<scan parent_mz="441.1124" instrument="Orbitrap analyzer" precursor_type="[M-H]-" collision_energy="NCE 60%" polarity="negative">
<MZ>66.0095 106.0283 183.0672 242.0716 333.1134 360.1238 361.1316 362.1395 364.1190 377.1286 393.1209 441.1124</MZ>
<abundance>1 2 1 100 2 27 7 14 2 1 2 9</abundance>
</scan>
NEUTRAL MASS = 442.1212
CANDIDATE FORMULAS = C12H20F2N8O6S (+0.5 ppm), C23H18N6O2S (-3.4 ppm), C12H24Cl2N10O2S (+3.5 ppm), C15H24F5O7P (+3.8 ppm), C14H20F6N2O7 (+5.0 ppm); 154 CHNOPSFCl formulas within 5 ppm
FORMULA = C23H18N6O2S
GROUPS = aniline nitrogen; sulfonamide; benzene ring; imidazole; pyrimidine
SMILES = c1cc(Nc2nc(-c3cccc(-c4ccccc4)c3)c3[nH]cnc3n2)ccc1S(N)(=O)=O
NAME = CDK2 inhibitor 73
